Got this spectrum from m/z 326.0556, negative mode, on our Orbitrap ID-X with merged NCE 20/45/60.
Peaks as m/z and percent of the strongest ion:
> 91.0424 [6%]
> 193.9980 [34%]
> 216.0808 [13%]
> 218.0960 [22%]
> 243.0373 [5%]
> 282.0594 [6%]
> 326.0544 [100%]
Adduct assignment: [M-H]-. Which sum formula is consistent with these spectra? C16H13ClF3NO. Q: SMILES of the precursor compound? O=C(CCc1ccccc1)Nc1cc(C(F)(F)F)ccc1Cl.
